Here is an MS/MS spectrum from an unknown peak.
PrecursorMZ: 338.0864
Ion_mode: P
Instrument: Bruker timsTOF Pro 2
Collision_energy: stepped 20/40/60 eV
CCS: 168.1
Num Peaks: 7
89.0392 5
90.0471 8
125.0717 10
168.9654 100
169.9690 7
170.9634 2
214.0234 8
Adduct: [M+H]+
Formula: C15H20BrN3O
Smiles: C(c1ccccc1Br)N(CC)C(=O)NC1C2CNCC21
